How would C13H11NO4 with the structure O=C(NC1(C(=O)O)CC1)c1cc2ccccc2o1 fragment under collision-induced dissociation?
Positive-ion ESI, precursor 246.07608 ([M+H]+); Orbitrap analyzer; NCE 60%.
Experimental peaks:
56.04922 ... 5 "C3H6N+", 89.03820 ... 57 "C7H5+", 128.06168 ... 9, 129.06952 ... 6, 131.04880 ... 7, 145.02803 ... 100 "C9H5O2+", 145.06415 ... 3
